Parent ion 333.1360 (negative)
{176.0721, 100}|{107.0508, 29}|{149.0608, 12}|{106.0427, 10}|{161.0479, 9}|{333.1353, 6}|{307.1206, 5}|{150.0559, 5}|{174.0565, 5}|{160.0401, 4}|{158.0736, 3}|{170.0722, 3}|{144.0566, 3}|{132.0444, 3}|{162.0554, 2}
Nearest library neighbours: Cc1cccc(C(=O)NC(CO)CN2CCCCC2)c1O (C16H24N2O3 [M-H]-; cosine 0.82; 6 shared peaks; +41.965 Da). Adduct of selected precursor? [M-H]-. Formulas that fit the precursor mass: C19H18N4O2 (+0.9 ppm), C9H24F2N6OS2 (+3.5 ppm), C14H26F4S2 (+6.2 ppm); 56 CHNOPSFCl formulas within 10 ppm. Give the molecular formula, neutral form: C19H18N4O2. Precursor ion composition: C19H17N4O2-. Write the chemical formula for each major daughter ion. 307.1206 C17H15N4O2-; 176.0721 C10H10NO2-; 174.0565 C10H8NO2-; 160.0401 C9H6NO2-; 150.0559 C8H8NO2-; 149.0608 C9H9O2-; 107.0508 C7H7O-; 106.0427 C5H4N3-. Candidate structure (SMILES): Cc1ccc(C(=O)N2CCn3c(nnc3-c3ccccc3)C2)cc1O. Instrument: Bruker timsTOF Pro 2. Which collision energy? 40 eV. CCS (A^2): 189.4.
